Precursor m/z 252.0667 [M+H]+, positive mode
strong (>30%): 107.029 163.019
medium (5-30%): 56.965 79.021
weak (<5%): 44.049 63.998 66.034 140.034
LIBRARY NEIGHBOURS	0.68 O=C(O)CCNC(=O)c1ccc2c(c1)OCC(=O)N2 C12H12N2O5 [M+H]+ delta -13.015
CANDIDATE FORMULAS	C12H10FNO4 (+0.1 ppm), C7H11ClFN5O2 (+3.6 ppm), C6H11FN5O3P (+4.3 ppm); 11 CHNOPSFCl formulas within 5 ppm
FORMULA	C12H10FNO4
INSTRUMENT	Orbitrap ID-X
COLLISION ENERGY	NCE 60%
